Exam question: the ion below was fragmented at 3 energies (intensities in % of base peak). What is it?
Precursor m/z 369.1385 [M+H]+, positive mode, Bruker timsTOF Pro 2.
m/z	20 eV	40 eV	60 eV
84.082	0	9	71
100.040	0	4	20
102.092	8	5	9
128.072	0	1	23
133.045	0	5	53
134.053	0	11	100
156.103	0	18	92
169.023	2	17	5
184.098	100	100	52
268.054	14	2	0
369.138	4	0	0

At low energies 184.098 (C9H14NO3+) dominates the spectrum; 134.053 (C9H7F+) does so at high energies.
Fragments: 268.054 C13H12ClFNO2+; 184.098 C9H14NO3+; 169.023 C9H7ClF+; 156.103 C8H14NO2+; 134.053 C9H7F+; 133.045 C9H6F+; 128.072 C6H10NO2+; 100.040 C4H6NO2+
Formula: C18H22ClFN2O3
Smiles: N(C(=O)CCC(=O)N1CCC(O)CC1)C1CC1c1c(F)cccc1Cl
